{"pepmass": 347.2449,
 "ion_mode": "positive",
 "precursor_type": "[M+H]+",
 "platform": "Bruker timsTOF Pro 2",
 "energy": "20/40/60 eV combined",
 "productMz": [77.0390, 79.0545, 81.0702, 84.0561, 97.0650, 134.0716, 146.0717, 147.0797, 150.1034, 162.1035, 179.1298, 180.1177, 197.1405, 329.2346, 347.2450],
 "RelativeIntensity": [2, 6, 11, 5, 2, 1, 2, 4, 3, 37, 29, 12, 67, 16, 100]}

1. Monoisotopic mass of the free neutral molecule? 346.2369
2. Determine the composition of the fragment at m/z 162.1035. C9H12N3+
3. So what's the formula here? C19H30N4O2
4. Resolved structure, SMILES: Cn1cnnc1C1CC(O)C(CNC(=O)C(C2CCC2)C2CCC2)C1
